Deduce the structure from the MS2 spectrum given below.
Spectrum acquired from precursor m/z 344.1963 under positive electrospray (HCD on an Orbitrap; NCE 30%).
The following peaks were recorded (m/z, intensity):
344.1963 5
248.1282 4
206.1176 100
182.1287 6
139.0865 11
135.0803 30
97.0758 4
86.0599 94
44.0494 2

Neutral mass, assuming [M+H]+: 344.1963 - 1.0073 = 343.1890 Da.
Candidates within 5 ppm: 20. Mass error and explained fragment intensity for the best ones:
C14H26ClN7O +0.8 ppm, 100%
C13H26N7O2P +1.4 ppm, 100%
C19H25N3O3 -1.7 ppm, 100%
Fragment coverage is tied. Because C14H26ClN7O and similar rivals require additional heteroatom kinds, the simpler C19H25N3O3 is chosen (-1.7 ppm; RDBE 9).
Interpretation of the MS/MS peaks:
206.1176 C12H16NO2+, loss of C7H10N2O
182.1287 C9H16N3O+, loss of C10H10O2
139.0865 C7H11N2O+, loss of C12H15NO2
135.0803 C9H11O+, loss of C10H15N3O2
86.0599 C4H8NO+, loss of C15H18N2O2
Proposed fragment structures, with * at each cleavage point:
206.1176 *CCN(*)C(=O)Cc1ccc(C)c(OC)c1
182.1287 *N1CCOCC1c1c(C)n[nH]c1C
139.0865 *OCC(*)c1c(C)n[nH]c1C
135.0803 *Cc1ccc(C)c(OC)c1
Spectrum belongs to 1-[3-(3,5-dimethyl-1H-pyrazol-4-yl)morpholin-4-yl]-2-(3-methoxy-4-methylphenyl)ethan-1-one (C19H25N3O3); structure given as COc1cc(CC(=O)N2CCOCC2c2c(C)n[nH]c2C)ccc1C.
